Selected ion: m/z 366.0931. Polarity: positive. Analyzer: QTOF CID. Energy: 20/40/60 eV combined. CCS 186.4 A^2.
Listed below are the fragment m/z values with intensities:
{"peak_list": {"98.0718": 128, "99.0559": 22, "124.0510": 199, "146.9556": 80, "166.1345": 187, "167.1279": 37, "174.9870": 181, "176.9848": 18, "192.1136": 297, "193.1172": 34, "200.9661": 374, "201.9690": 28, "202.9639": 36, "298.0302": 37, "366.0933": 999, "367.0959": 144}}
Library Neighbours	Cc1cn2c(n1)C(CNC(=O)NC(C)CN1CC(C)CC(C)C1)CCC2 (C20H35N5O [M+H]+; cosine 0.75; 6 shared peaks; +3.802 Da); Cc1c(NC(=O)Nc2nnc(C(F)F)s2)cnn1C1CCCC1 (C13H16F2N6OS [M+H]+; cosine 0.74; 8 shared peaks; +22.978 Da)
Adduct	[M+H]+
Neutral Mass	365.0851
Formula	C15H20BrN5O
Smiles	n1[nH]c(C(=O)Nc2cc(C3CCCC3)nn2C)c(Br)c1CC
